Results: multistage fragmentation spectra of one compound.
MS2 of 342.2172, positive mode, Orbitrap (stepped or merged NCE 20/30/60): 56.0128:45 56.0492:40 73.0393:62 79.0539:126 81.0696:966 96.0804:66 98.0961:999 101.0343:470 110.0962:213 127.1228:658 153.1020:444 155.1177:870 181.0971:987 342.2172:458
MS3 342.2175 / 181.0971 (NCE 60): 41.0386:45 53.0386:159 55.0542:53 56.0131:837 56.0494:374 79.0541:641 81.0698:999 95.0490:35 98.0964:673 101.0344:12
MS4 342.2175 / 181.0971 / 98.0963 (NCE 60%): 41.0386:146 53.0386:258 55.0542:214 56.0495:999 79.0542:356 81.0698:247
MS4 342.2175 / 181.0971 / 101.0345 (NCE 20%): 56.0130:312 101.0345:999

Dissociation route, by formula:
C20H28N3O2+, minus C11H15N gives C9H13N2O2+, minus C3HNO2 gives C6H12N+
C20H28N3O2+, minus C11H15N gives C9H13N2O2+, minus C6H8 gives C3H5N2O2+
Name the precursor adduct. [M+H]+. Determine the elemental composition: C20H27N3O2. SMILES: c12ccccc1CC(C)(CNC(=O)N1CC(=O)NC3CCCCC31)C2. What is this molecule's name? N-[(2-methyl-2,3-dihydro-1H-inden-2-yl)methyl]-3-oxo-decahydroquinoxaline-1-carboxamide.
